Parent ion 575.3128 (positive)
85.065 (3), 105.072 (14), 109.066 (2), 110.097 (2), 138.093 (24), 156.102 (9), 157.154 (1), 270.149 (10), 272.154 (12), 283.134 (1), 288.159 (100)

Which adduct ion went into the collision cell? [2M+H]+. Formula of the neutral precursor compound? C17H21NO3. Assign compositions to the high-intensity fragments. 270.149 C17H20NO2+; 138.093 C8H12NO+; 105.072 C8H9+. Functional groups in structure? carboxylic acid, amide, benzene ring, piperidine. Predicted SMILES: Cc1ccccc1CC(=O)N1CCC2(CC1)CC2C(=O)O. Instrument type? Bruker timsTOF Pro 2. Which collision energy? stepped 20/40/60 eV. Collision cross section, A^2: 236.9.
